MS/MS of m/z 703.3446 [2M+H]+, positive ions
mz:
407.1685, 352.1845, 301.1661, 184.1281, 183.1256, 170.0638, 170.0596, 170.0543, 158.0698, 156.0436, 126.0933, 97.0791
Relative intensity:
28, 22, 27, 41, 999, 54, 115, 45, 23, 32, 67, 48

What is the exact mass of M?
351.1695
Top-ranked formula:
C19H21N5O2
What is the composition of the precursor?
C38H43N10O4+
Suggested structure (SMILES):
COC1CN(C(=O)c2c[nH]cc2-c2ccccc2)CC1c1cn(C)nn1
Exam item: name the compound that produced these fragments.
4-[(3S,4S)-4-methoxy-1-(4-phenyl-1H-pyrrole-3-carbonyl)pyrrolidin-3-yl]-1-methyl-1H-1,2,3-triazole
Instrument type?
Bruker timsTOF Pro 2
Energy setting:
60 eV
Collision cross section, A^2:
266.2
